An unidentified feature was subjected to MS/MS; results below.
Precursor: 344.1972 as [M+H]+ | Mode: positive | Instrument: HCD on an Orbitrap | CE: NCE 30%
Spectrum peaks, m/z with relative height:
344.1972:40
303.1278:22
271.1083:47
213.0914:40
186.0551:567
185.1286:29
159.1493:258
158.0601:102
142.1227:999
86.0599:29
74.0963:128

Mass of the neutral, [M+H]+ basis: 344.1972 - 1.0073 = 343.1899 Da
Even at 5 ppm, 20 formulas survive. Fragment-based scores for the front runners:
C10H27FN7O3P +0.6 ppm, 94%
C19H25N3O3 +1.0 ppm, 99%
C9H23F2N9O3 +2.1 ppm, 95%
Looks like C19H25N3O3 is the answer: fragments fit, +1.0 ppm, RDBE 9.
Candidate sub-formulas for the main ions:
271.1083 C15H15N2O3+, loss of diethylamine (C4H11N)
186.0551 C11H8NO2+, loss of C8H18N2O
159.1493 C8H19N2O+, loss of C11H7NO2
158.0601 C10H8NO+, loss of C9H18N2O2
142.1227 C8H16NO+, loss of C11H10N2O2
74.0963 C4H12N+, loss of C15H14N2O3
Fragments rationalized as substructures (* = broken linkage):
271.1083 *C(=O)CCCNC(=O)Cc1cc2ccccc2c(=O)[nH]1
186.0551 *C(=O)Cc1cc2ccccc2c(=O)[nH]1
159.1493 *NCCCC(=O)N(CC)CC
158.0601 *Cc1cc2ccccc2c(=O)[nH]1
Thus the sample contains N,N-diethyl-4-[2-(1-oxo-1,2-dihydroisoquinolin-3-yl)acetamido]butanamide (C19H25N3O3), drawn as CCN(CC)C(=O)CCCNC(=O)Cc1cc2ccccc2c(=O)[nH]1.
